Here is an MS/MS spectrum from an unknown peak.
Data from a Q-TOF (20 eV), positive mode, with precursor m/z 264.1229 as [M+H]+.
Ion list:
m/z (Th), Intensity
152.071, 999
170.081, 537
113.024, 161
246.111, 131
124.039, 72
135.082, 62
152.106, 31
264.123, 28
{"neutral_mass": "263.1158", "precursor_ion": "C14H18NO4+", "fragments": "170.081 C8H12NO3+; 152.071 C8H10NO2+; 113.024 C5H5O3+", "formula": "C14H17NO4", "rdbe": "7", "groups": "carboxylic acid; amide; benzene ring", "smiles": "CC(CNC(=O)C1CC1C(=O)O)Oc1ccccc1"}
